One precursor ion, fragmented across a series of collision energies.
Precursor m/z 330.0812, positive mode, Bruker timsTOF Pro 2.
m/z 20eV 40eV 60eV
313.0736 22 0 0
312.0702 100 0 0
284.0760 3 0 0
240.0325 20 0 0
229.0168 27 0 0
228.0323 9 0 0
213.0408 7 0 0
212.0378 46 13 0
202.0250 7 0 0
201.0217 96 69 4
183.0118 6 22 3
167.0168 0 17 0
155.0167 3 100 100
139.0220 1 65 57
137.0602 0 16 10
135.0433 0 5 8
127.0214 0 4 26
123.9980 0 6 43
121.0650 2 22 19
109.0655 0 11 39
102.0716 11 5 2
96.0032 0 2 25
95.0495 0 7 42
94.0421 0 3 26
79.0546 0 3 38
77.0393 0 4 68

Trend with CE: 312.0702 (C14H15FNO4S+) dominant early, 155.0167 (C7H7O2S+) dominant late.
adduct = [M+H]+
formula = C14H16FNO5S
smiles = COc1ccc(S(=O)(=O)N2CCC=C(F)C2)c(CC(=O)O)c1
